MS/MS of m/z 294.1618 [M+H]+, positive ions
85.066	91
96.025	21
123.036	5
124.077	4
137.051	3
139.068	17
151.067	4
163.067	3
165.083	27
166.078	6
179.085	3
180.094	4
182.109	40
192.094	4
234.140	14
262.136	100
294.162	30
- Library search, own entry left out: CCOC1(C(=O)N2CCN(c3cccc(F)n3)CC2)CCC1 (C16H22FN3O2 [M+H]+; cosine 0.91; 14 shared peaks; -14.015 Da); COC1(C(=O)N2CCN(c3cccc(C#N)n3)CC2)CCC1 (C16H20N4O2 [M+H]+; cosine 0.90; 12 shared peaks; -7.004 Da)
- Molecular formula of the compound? C15H20FN3O2
- Assign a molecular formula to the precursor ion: C15H21FN3O2+
- For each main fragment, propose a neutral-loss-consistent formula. 262.136 C14H17FN3O+; 182.109 C9H13FN3+; 85.066 C5H9O+
- Can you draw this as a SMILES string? COC1(C(=O)N2CCN(c3cccc(F)n3)CC2)CCC1
- MS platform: Bruker timsTOF Pro 2
- Collision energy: 20/40/60 eV combined
- Collision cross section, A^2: 163.0
